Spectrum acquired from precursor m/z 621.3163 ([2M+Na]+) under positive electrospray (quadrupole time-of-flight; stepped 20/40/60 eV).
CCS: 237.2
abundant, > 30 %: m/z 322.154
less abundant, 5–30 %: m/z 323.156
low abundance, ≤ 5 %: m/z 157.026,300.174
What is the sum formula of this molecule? C17H21N3O2. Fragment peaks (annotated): 322.154 C17H21N3NaO2+.
